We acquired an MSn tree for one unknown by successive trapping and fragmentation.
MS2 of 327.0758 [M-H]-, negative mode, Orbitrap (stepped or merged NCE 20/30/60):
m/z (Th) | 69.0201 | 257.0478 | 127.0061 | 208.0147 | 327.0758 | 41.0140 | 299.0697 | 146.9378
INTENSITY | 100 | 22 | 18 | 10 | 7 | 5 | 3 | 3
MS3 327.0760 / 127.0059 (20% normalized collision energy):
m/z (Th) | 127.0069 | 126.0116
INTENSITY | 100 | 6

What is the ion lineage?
C15H12ClN6O-, minus C10H8N4O gives C5H4ClN2-
Q: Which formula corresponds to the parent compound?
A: C15H13ClN6O
Q: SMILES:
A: O=C(Nc1ccc(Cl)cn1)C(Cc1ccccc1)n1cnnn1
